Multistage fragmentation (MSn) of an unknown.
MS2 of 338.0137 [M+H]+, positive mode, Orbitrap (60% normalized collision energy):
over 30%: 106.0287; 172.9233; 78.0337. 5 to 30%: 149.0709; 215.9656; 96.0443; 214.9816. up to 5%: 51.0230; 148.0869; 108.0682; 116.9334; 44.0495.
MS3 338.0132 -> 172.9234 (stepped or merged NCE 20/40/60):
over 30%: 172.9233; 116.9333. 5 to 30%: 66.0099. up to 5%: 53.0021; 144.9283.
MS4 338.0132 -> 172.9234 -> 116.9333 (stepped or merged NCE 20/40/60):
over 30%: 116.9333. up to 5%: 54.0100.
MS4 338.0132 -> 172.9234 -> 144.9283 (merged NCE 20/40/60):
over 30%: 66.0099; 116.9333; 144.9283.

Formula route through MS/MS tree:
C13H13BrN3O3+ -(C8H11N3O)-> C5H2BrO2+ -(C2O2)-> C3H2Br+
C13H13BrN3O3+ -(C8H11N3O)-> C5H2BrO2+ -(CO)-> C4H2BrO+
1. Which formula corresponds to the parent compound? C13H12BrN3O3
2. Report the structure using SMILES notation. c1ccncc1C(=O)NCCNC(=O)c1ccc(Br)o1
